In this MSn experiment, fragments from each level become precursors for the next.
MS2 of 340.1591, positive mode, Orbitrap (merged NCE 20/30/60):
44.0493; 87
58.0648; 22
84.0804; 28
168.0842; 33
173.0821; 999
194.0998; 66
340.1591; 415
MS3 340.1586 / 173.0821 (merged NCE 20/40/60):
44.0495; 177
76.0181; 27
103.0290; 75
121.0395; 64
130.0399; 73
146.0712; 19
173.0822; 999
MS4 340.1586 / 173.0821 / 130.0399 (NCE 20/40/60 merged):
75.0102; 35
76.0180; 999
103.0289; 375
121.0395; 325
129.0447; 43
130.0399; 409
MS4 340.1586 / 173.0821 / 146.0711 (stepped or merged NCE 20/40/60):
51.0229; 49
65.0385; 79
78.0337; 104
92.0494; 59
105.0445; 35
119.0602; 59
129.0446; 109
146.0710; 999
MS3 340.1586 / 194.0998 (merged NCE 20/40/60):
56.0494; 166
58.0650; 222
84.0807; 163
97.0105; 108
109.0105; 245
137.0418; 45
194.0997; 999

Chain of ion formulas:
C18H22N5S+, minus C9H13NS gives C9H9N4+, minus C2H5N gives C7H4N3+
C18H22N5S+, minus C9H13NS gives C9H9N4+, minus CHN gives C8H8N3+
C18H22N5S+, minus C7H6N4 gives C11H16NS+
- Adduct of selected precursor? [M+H]+
- Molecular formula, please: C18H21N5S
- Resolved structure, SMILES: c1csc(C2CCN(CCNc3ncnc4cnccc34)CC2)c1
